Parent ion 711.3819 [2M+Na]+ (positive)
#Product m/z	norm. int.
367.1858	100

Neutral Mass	344.1961
Formula	C17H24N6O2
Fragments	367.1858 C17H24N6NaO2+
Instrument	Bruker timsTOF Pro 2
Collision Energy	40 eV
Ccs	250.9
